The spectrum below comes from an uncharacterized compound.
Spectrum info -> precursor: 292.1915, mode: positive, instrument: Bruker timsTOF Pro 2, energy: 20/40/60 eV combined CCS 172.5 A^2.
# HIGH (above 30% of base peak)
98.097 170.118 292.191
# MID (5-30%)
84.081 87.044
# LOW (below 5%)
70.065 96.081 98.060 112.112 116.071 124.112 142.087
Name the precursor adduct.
[M+H]+
What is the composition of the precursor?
C17H26NO3+
Which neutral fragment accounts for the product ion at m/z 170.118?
C8H10O
Marker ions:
84.081 = tetrahydropyridinium (piperidine type)
Identify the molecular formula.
C17H25NO3
Structural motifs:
carboxylic acid; tertiary amine; benzene ring; piperidine
Suggested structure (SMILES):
Cc1cccc(C)c1OC1CCN(CCCC(=O)O)CC1
